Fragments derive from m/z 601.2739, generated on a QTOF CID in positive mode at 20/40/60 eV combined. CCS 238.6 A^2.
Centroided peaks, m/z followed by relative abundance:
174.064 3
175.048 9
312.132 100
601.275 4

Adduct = [2M+Na]+
Formula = C15H19N3O3
Smiles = O=C(NC1C2CCC(C2)C1C(=O)O)c1cc2n(n1)CCC2
